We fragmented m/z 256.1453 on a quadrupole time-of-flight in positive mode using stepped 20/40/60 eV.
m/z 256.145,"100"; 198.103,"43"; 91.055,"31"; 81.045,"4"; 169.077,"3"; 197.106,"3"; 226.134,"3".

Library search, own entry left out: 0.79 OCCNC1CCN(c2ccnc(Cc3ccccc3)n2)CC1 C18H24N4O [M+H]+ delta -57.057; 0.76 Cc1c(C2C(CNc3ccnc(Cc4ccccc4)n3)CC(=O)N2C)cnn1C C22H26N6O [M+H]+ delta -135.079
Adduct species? [M+H]+
Deduce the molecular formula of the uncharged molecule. C15H17N3O
Formula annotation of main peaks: 198.103 C12H12N3+, 169.077 C11H9N2+, 91.055 C7H7+, 81.045 C4H5N2+
Give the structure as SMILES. OCC1CN(c2ccnc(Cc3ccccc3)n2)C1
